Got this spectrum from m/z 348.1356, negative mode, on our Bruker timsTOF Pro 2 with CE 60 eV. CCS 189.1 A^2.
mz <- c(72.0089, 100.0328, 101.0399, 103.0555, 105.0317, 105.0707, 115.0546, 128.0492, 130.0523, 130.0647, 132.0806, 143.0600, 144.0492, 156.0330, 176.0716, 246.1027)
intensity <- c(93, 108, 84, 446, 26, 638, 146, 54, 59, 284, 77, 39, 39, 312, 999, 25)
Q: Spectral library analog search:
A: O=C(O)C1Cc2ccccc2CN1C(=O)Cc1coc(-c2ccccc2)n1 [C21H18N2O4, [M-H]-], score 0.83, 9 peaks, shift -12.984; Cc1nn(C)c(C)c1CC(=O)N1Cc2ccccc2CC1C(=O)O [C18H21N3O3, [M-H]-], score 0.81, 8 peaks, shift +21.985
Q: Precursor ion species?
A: [M-H]-
Q: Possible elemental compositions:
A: C12H21ClFN7O2 (-0.2 ppm), C20H19N3O3 (+0.7 ppm), C15H19F4N3O2 (+4.4 ppm), C15H28ClN3S2 (+4.5 ppm), C12H20FN5O6 (+8.9 ppm); 65 CHNOPSFCl formulas within 10 ppm
Q: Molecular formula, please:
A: C20H19N3O3
Q: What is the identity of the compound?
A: 2-[2-(1-methyl-1H-indazol-3-yl)acetyl]-1,2,3,4-tetrahydroisoquinoline-3-carboxylic acid
Q: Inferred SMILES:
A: Cn1nc(CC(=O)N2Cc3ccccc3CC2C(=O)O)c2ccccc21
